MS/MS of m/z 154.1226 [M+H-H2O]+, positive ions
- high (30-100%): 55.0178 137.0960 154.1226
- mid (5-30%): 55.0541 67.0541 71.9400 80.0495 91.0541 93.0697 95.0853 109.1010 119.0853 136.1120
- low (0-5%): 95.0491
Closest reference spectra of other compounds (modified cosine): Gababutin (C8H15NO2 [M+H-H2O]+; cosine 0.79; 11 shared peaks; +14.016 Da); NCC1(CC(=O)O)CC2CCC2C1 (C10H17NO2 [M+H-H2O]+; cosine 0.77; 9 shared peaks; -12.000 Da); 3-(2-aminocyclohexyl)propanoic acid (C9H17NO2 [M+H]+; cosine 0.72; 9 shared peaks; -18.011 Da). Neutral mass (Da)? 171.1259. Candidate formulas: C9H17NO2 (-0.2 ppm). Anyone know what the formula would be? C9H17NO2. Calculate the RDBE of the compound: 2. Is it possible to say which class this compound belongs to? Organic acids and derivatives > Carboxylic acids and derivatives > Amino acids, peptides, and analogues. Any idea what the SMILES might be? C1(CN)(CC(=O)O)CCCCC1. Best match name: gabapentin. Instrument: Orbitrap ID-X, MSn scans merged into one pseudo-MS2. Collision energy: merged NCE 20/30/40/60.
